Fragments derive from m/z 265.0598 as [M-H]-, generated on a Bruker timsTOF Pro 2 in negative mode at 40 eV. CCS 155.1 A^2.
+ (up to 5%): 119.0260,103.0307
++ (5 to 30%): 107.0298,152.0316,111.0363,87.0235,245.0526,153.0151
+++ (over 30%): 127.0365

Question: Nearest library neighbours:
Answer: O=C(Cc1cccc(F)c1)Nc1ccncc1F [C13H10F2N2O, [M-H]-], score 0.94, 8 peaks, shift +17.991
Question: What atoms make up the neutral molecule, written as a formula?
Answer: C13H9F3N2O
Question: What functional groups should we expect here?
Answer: amide; benzene ring; pyridine; aryl fluoride
Question: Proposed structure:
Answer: O=C(Cc1ccc(F)c(F)c1)Nc1ccncc1F
